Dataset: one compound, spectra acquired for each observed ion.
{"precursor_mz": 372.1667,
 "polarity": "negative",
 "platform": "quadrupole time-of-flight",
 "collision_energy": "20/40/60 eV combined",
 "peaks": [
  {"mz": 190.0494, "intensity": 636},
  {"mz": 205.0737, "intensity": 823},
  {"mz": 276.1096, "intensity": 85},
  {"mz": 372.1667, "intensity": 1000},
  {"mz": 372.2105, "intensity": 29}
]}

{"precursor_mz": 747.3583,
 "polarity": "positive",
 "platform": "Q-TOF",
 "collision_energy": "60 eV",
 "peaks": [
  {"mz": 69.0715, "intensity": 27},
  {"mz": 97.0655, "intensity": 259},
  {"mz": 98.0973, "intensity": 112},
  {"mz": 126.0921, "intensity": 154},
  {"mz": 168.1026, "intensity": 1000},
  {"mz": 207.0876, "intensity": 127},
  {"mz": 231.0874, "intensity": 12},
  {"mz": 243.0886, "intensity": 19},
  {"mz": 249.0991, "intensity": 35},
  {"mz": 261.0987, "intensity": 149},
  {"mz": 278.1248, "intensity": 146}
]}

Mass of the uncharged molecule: 373.1740 from 372.1667 as [M-H]-; 373.1755 from 747.3583 as [2M+H]+.
formula: C18H23N5O4
fragments: from the [M-H]- precursor, 276.1096 C12H14N5O3-; 205.0737 C9H9N4O2-
smiles: Cn1c(=O)c2cc(NC(=O)CCNC(=O)C3CCCC3)cnc2n(C)c1=O
name: 3-(cyclopentylformamido)-N-{1,3-dimethyl-2,4-dioxo-1H,2H,3H,4H-pyrido[2,3-d]pyrimidin-6-yl}propanamide
